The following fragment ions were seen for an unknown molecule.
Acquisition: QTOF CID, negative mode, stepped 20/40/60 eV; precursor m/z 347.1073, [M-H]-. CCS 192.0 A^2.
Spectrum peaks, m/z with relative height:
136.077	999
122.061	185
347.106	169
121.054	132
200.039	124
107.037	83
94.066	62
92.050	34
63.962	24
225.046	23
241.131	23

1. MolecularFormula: C17H20N2O4S
2. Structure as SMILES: Cn1ccc(CS(=O)(=O)CC(=O)NCCc2ccccc2)cc1=O
3. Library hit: 2-[(1-methyl-2-oxo-1,2-dihydropyridin-4-yl)methanesulfonyl]-N-(2-phenylethyl)acetamide
